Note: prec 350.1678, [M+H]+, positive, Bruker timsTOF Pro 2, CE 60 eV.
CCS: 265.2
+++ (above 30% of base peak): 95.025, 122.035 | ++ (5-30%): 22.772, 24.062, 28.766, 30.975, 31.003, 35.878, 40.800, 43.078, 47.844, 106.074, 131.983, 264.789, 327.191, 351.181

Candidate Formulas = C18H21F2N3O2 (+1.0 ppm), C13H19N9O3 (-1.6 ppm), C14H17F2N9 (+8.7 ppm); 50 CHNOPSFCl formulas within 10 ppm
Formula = C18H21F2N3O2
Groups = amide; benzene ring; pyrazole
Smiles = Cc1ccc2c(c1)C(NC(=O)c1nn(CC(C)C)cc1C(F)F)CO2
